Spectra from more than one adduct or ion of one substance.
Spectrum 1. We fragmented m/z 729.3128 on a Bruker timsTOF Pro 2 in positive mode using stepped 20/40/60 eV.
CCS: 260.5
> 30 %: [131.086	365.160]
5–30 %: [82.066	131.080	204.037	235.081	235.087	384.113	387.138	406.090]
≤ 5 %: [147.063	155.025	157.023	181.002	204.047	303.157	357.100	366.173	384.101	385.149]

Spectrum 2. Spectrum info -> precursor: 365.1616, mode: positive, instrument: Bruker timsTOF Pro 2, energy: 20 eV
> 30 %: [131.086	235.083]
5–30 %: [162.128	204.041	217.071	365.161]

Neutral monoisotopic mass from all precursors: 364.1528 from 729.3128 as [2M+H]+; 364.1543 from 365.1616 as [M+H]+.
1. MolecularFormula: C20H20N4O3
2. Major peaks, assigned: from the [M+H]+ precursor, 235.083 C10H11N4O3+; 217.071 C10H9N4O2+; 204.041 C9H6N3O3+; 162.128 C11H16N+; 131.086 C10H11+
3. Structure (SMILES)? Cc1cc(C(=O)N(C)C2CCc3ccccc3C2)nc2nc(O)[nH]c(=O)c12
